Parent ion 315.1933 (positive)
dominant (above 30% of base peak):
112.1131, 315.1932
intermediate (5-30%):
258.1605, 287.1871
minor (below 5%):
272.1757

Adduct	[M+H]+
Formula	C16H22N6O
Smiles	CC1CCN(CC(=O)Nc2cccc(-c3nnnn3C)c2)CC1
Instrument	Bruker timsTOF Pro 2
Collision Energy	20 eV
Ccs	181.3
